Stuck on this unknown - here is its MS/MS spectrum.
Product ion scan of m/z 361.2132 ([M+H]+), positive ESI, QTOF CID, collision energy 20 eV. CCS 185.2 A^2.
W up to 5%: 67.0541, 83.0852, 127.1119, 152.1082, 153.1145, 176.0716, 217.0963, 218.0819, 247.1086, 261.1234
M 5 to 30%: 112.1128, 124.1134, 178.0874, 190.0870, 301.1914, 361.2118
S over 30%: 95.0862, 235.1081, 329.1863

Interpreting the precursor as [M+H]+ gives M = 361.2132 - 1.0073, i.e. 360.2059 Da.
Against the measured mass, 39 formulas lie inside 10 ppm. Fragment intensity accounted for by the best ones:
C13H28N8O2S +0.9 ppm, 94%
C20H28N2O4 +2.8 ppm, 100%
C18H27F3N2O2 +9.6 ppm, 92%
The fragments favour C20H28N2O4 (+2.8 ppm; RDBE 8).
Interpreting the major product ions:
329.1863 C19H25N2O3+, loss of methanol (CH4O)
235.1081 C12H15N2O3+, loss of C8H14O
190.0870 C11H12NO2+, loss of C9H17NO2
112.1128 C7H14N+, loss of C13H15NO4
95.0862 C7H11+, loss of C13H18N2O4
Bond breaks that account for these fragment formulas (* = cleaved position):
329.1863 *C1C(C)C(NC(=O)COc2ccc(N3CCCC3=O)cc2)C1(C)C
235.1081 *NC(=O)COc1ccc(N2CCCC2=O)cc1
190.0870 *COc1ccc(N2CCCC2=O)cc1
112.1128 *NC1C(C)C(*)C1(C)C
Confirmed: c1cc(N2CCCC2=O)ccc1OCC(=O)NC1C(C)C(OC)C1(C)C (C20H28N2O4).
